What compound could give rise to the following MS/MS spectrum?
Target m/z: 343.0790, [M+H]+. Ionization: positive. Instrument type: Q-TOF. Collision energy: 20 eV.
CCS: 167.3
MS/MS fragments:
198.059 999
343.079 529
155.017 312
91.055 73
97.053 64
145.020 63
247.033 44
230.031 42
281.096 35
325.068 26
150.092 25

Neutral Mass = 342.0708
Fragments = 198.059 C9H12NO2S+; 155.017 C7H7O2S+; 145.020 C5H7NO2S+; 97.053 C5H7NO+; 91.055 C7H7+
Formula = C14H18N2O4S2
Rdbe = 7
Groups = sulfonamide, benzene ring
Smiles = Cc1cc(CS(=O)Cc2cccc(S(=O)(=O)N(C)C)c2)no1
Name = N,N-dimethyl-3-{[(5-methyl-1,2-oxazol-3-yl)methanesulfinyl]methyl}benzene-1-sulfonamide
